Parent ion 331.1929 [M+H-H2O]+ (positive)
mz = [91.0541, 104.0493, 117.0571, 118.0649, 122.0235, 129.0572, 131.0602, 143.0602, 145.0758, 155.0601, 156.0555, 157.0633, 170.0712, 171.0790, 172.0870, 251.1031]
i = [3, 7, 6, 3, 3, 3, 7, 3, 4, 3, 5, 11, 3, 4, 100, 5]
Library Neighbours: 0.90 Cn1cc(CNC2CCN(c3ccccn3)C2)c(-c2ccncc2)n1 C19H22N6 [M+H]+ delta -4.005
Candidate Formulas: C9H27F2N8O2P (-0.2 ppm), C19H29N2O2P (-1.4 ppm), C15H29ClF4N2 (+1.9 ppm), C21H24N4O (+3.4 ppm), C13H25F5N4O (+3.8 ppm); 18 CHNOPSFCl formulas within 5 ppm
Formula: C21H24N4O
Diagnostic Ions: 91.0541 = benzyl/tropylium
Groups: alcohol, secondary amine, benzene ring, pyridine, pyrazole
Smiles: Cn1cc(CNCC2(O)CCCc3ccccc32)c(-c2ccncc2)n1
Instrument: Orbitrap ID-X, MSn scans merged into one pseudo-MS2
Collision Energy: stepped or merged NCE 20/30/40/60
